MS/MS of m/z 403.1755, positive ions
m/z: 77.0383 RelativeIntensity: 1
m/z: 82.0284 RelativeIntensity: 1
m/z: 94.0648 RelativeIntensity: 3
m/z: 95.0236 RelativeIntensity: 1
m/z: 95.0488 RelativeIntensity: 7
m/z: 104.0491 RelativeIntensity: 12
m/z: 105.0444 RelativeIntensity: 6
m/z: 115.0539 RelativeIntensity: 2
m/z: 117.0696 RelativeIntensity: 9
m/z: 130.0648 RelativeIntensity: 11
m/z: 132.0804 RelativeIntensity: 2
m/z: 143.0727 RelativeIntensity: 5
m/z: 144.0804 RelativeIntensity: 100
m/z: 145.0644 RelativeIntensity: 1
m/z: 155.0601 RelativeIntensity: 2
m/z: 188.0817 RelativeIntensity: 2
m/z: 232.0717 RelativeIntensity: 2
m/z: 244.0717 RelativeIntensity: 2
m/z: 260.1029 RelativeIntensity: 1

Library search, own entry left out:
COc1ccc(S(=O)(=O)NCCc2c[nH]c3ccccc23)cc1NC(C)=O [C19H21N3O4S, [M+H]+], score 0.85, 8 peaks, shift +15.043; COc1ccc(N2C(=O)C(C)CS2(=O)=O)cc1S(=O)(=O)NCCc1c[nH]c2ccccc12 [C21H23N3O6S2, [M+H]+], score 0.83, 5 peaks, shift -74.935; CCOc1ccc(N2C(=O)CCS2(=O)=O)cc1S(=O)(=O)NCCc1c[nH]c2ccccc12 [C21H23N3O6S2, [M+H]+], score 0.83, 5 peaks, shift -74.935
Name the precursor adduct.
[M+H]+
What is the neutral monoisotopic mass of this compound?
402.1692
Deduce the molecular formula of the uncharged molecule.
C23H22N4O3
Substructure-indicative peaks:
130.0648 = indolylmethyl (quinolinium)
Double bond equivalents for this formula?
15
SMILES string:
c1(CCNc2cc(=O)n(-c3ccccc3)nc2C(=O)OCC)c[nH]c2ccccc12
Instrument:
Orbitrap ID-X
Energy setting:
NCE 60
